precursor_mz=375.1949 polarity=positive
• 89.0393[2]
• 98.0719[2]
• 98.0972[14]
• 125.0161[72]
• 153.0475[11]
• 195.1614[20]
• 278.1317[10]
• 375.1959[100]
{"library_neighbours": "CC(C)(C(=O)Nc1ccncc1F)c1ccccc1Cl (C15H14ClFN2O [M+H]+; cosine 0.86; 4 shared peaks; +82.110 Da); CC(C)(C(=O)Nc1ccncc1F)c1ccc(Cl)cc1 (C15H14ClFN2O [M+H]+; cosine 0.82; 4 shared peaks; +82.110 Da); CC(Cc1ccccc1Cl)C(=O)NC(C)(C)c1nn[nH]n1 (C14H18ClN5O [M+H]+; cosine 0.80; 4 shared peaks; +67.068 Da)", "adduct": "[M+H]+", "candidate_formulas": "C13H26F4N6S (+0.1 ppm), C20H27ClN4O (+0.8 ppm), C17H27FN2O6 (+6.2 ppm); 71 CHNOPSFCl formulas within 10 ppm", "formula": "C20H27ClN4O", "fragments": "195.1614 C10H19N4+, 125.0161 C7H6Cl+, 98.0972 C6H12N+", "diagnostic_ions": "125.0161 = chlorobenzyl", "groups": "amide; benzene ring; piperidine; aryl chloride", "smiles": "Cc1nc(C)n(CC2CCCN(C(=O)C(C)Cc3ccccc3Cl)C2)n1", "name": "3-(2-chlorophenyl)-1-{3-[(3,5-dimethyl-1H-1,2,4-triazol-1-yl)methyl]piperidin-1-yl}-2-methylpropan-1-one", "instrument": "Bruker timsTOF Pro 2", "collision_energy": "stepped 20/40/60 eV", "ccs": "186.7"}
